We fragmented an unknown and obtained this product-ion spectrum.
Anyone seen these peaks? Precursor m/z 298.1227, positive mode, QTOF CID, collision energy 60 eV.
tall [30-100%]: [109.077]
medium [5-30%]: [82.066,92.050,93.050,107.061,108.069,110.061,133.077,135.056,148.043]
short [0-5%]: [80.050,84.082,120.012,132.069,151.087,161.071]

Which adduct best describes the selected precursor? [M+H]+. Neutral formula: C13H19N3O3S. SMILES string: Cc1ncccc1NC(=O)CC1CS(=O)(=O)CCN1C.
